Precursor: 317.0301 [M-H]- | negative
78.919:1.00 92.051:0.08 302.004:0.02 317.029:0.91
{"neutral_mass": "318.0368", "formula": "C15H15BrN2O", "fragments": "92.051 C6H6N-; 78.919 Br-", "smiles": "Cc1ccc(C(=O)NC(C)c2cccc(Br)c2)cn1", "name": "N-[1-(3-bromophenyl)ethyl]-6-methylpyridine-3-carboxamide", "instrument": "Bruker timsTOF Pro 2", "collision_energy": "stepped 20/40/60 eV", "ccs": "171.0"}
